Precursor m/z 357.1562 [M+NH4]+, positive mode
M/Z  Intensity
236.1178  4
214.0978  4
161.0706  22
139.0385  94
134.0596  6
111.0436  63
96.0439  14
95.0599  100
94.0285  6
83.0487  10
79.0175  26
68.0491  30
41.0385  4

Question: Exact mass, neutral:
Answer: 339.1219
Question: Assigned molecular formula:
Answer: C18H17N3O4
Question: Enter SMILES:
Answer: COC(=O)c1ccc(Cn2nc(C3CC3)n(-c3ccccc3)c2=O)o1
Question: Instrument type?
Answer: Orbitrap ID-X
Question: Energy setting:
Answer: 60% (normalized)
